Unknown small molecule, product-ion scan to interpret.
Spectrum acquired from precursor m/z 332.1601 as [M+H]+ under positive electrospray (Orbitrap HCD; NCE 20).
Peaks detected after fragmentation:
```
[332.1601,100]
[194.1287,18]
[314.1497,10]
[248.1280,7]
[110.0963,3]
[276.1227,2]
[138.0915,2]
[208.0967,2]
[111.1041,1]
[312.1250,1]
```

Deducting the [M+H]+ adduct from the precursor gives 332.1601 - 1.0073 = 331.1528 Da.
The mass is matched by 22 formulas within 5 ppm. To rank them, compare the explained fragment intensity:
C15H23F2N3OS -0.5 ppm, 99%
C17H21N3O4 -1.2 ppm, 99%
C10H21N9O2S -3.2 ppm, 90%
Candidate C17H21N3O4 preferred (-1.2 ppm, RDBE 9); candidates such as C15H23F2N3OS achieve the same coverage only with more heteroatom kinds.
Sub-formulas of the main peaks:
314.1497 C17H20N3O3+, loss of water (H2O)
248.1280 C14H18NO3+, loss of C3H4N2O
194.1287 C10H16N3O+, loss of C7H6O3
110.0963 C7H12N+, loss of C10H10N2O4
Substructure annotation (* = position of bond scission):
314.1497 *C(=O)c1cccc(OCCN2CCCC(c3nc(C)no3)C2)c1
248.1280 *C1CCCN(CCOc2cccc(C(=O)O)c2)C1
194.1287 *CCN1CCCC(c2nc(C)no2)C1
110.0963 *CCN1CCCC(*)C1
It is 3-{2-[3-(3-methyl-1,2,4-oxadiazol-5-yl)piperidin-1-yl]ethoxy}benzoic acid, C17H21N3O4; SMILES string Cc1noc(C2CCCN(CCOc3cccc(C(=O)O)c3)C2)n1.
